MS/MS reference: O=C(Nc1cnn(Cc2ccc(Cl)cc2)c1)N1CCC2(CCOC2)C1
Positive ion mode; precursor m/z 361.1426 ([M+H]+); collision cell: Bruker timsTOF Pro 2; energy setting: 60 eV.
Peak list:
(77.0387, 2);(89.0388, 15);(98.9999, 7);(125.0157, 100).
CCS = 197.8
